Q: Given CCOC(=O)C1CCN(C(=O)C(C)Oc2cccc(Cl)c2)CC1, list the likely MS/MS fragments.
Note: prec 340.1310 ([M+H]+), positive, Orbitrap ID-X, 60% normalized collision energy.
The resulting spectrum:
peak_mz: [82.065, 156.102, 155.026, 84.081, 112.076, 91.054, 57.057, 56.049, 127.031, 184.133, 120.057, 158.118]
abundance: [100, 53, 40, 27, 26, 23, 17, 14, 14, 12, 11, 8]
annotation: ["C5H8N+", "C8H14NO2+", "C8H8ClO+", "C5H10N+", "C6H10NO+", "C7H7+", "C3H7N+", "C3H6N+", "C7H8Cl+", "C10H18NO2+", null, "C8H16NO2+"]
